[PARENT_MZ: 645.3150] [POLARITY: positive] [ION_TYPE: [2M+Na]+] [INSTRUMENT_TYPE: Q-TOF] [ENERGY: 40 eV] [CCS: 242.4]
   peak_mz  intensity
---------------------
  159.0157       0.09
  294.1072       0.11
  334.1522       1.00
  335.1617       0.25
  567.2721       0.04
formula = C18H21N3O2
fragments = 334.1522 C18H21N3NaO2+, 159.0157 C6H4N2NaO2+
smiles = c1(C(N)=O)c[nH]c(C(=O)N2CCCC2c2ccc(C)c(C)c2)c1
